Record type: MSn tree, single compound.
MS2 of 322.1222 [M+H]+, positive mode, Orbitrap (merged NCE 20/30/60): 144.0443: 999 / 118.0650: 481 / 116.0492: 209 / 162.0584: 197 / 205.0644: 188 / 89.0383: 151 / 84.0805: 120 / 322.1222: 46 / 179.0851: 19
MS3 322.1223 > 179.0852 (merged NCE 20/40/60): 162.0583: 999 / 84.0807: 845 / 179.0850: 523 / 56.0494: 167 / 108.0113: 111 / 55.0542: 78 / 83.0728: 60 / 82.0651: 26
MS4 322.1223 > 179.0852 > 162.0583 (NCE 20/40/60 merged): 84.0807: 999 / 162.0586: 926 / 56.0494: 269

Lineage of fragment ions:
C15H20N3O3S+ -(C9H5NO)-> C6H15N2O2S+ -(H3N)-> C6H12NO2S+
1. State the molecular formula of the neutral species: C15H19N3O3S
2. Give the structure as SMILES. c1cccc2[nH]c(C(=O)NC3CCCN(S(C)(=O)=O)C3)cc12
3. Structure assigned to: N-(1-methanesulfonylpiperidin-3-yl)-1H-indole-2-carboxamide
